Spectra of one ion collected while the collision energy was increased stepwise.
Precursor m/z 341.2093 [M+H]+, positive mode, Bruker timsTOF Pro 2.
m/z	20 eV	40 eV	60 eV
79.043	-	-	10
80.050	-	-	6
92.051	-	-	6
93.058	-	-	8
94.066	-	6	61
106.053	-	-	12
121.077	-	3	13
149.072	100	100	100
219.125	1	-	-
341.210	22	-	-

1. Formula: C18H24N6O
2. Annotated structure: Cc1ccc(NC2CCN(C(=O)c3ccc(N(C)C)nc3)CC2)nn1
3. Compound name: N-{1-[6-(dimethylamino)pyridine-3-carbonyl]piperidin-4-yl}-6-methylpyridazin-3-amine
